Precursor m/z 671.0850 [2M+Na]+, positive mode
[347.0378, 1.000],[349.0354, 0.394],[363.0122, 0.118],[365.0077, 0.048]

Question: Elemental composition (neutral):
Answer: C15H11ClF2N2O2
Question: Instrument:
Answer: Bruker timsTOF Pro 2
Question: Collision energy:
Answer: 20 eV
Question: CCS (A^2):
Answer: 229.9
